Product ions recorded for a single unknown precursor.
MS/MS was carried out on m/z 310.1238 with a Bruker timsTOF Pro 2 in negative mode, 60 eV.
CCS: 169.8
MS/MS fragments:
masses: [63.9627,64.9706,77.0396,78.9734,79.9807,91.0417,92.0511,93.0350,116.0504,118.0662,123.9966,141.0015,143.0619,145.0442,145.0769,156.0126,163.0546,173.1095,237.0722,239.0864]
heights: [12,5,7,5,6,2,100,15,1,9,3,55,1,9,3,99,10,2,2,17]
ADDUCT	[M-H]-
NEUTRAL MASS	311.1304
PRECURSOR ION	C14H20N3O3S-
FRAGMENTS	239.0864 C11H15N2O2S-; 163.0546 C5H11N2O2S-; 156.0126 C6H6NO2S-; 145.0442 C5H9N2OS-; 141.0015 C6H5O2S-; 93.0350 C6H5O-; 92.0511 C6H6N-; 63.9627 O2S-
FORMULA	C14H21N3O3S
GROUPS	sulfonamide; urea; benzene ring; piperidine
SMILES	CCNC(=O)N1CCCC(NS(=O)(=O)c2ccccc2)C1
NAME	3-benzenesulfonamido-N-ethylpiperidine-1-carboxamide
